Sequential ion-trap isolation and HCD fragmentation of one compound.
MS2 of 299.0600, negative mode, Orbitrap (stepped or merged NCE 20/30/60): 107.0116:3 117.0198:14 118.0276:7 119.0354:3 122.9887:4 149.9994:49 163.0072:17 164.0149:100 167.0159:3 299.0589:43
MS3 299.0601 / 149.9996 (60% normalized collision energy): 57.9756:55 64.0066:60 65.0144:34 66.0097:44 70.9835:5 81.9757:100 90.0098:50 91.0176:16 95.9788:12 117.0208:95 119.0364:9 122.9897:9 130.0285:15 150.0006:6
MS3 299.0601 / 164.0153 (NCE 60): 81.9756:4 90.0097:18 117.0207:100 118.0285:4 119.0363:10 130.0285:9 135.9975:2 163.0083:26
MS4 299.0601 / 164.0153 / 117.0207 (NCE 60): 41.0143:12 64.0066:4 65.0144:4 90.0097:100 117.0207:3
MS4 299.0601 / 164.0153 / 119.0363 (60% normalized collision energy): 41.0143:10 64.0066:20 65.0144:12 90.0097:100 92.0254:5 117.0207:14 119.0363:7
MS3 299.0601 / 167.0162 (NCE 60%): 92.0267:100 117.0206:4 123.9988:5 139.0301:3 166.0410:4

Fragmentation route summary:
C14H11N4O2S-, minus C9H9O2 gives C5H2N4S-
C14H11N4O2S-, minus C6H4N4 gives C8H7O2S-
Adduct: [M-H]-
Formula: C14H12N4O2S
Smiles: COc1ccc(C(=O)CSc2ncnc3nc[nH]c23)cc1
Name: 1-(4-methoxyphenyl)-2-(7H-purin-6-ylsulfanyl)ethanone
